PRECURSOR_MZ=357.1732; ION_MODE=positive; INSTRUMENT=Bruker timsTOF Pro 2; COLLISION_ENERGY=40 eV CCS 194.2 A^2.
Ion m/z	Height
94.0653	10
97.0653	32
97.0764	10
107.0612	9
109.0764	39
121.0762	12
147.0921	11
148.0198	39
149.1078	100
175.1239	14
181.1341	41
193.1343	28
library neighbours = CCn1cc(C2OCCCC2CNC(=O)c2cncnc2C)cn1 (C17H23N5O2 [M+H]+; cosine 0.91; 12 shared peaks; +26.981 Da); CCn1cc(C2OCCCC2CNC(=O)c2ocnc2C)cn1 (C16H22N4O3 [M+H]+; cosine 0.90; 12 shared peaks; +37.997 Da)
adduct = [M+H]+
formula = C19H21FN4O2
fragments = 181.1341 C10H17N2O+, 149.1078 C9H13N2+, 148.0198 C8H3FNO+, 109.0764 C6H9N2+, 97.0653 C6H9O+
smiles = O1CCCC(CNC(=O)c2ccc(F)c(C#N)c2)C1c1cnn(CC)c1
name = 3-cyano-N-{[(2R,3S)-2-(1-ethyl-1H-pyrazol-4-yl)oxan-3-yl]methyl}-4-fluorobenzamide
